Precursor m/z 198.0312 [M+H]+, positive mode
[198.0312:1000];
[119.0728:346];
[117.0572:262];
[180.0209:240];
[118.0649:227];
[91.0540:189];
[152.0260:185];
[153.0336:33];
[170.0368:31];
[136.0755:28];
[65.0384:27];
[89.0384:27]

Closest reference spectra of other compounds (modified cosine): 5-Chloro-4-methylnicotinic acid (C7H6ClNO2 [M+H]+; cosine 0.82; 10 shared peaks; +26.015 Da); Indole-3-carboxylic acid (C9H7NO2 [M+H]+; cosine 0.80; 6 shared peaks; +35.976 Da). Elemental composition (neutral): C9H8ClNO2. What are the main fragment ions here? 180.0209 C9H7ClNO+; 119.0728 C8H9N+; 117.0572 C8H7N+. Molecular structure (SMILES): O=C(O)c1cc2c(cc1Cl)NCC2. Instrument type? Orbitrap ID-X. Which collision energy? NCE 20/45/60 merged.
